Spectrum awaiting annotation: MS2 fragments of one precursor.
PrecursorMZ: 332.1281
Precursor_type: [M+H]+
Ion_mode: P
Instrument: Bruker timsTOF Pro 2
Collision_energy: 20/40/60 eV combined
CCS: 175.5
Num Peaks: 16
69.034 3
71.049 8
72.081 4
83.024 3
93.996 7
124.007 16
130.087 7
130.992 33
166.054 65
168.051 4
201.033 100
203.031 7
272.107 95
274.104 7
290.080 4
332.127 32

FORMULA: C13H21N3O5S
GROUPS: ester, methoxy, sulfonamide, pyrazole
SMILES: O=C(CN(CCC)S(=O)(=O)c1cnn(C2CCOC2)c1)OC
